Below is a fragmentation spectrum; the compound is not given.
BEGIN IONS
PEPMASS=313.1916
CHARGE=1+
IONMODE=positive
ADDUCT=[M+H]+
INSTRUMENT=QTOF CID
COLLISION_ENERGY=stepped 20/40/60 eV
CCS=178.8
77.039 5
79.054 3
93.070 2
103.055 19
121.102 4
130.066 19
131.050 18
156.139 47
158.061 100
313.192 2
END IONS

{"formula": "C19H24N2O2", "groups": "alcohol, secondary amine, benzene ring, pyridine", "smiles": "O=c1[nH]cc(CNCC2(C3(O)CCC3)CCC2)c2ccccc12"}
